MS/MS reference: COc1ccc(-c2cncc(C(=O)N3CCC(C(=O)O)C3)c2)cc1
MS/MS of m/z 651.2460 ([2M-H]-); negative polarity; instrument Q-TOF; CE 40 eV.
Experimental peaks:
184.078;5 227.081;3 281.130;43 325.119;100
Ion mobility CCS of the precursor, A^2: 256.1
